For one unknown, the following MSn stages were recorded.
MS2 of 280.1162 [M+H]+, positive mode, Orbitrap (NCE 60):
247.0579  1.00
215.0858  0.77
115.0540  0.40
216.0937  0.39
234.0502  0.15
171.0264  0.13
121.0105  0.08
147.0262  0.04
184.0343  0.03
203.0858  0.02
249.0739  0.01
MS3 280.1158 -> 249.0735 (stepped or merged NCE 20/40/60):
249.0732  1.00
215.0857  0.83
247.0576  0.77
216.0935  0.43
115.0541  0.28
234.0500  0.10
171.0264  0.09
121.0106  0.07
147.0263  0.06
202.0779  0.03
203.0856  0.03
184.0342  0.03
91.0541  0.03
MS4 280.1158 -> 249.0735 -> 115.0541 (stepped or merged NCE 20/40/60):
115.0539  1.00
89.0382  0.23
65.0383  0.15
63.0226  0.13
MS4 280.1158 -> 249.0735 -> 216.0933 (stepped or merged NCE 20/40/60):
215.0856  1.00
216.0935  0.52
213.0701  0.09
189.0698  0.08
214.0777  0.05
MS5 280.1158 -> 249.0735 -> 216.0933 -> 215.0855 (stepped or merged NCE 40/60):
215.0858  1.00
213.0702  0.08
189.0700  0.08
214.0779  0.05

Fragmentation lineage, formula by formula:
C18H18NS+ -(CH5N)-> C17H13S+ -(HS)-> C17H12+ -(H)-> C17H11+
{"formula": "C18H17NS", "smiles": "CNCc1ccccc1Sc1cccc2ccccc12", "name": "IFN alpha-IFNAR-IN-1"}
